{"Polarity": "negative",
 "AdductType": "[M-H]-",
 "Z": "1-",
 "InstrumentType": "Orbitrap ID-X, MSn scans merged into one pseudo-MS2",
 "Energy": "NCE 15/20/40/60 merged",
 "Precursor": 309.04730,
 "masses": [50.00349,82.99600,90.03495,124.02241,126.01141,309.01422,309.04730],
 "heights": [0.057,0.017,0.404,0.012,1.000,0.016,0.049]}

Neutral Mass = 310.0543
Formula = C14H15ClN2O2S
Precursor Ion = C14H14ClN2O2S-
Fragments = 126.01141 C6H5ClN-, 90.03495 C6H4N-
Smiles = COC(CNC(=O)Nc1ccccc1Cl)c1ccsc1
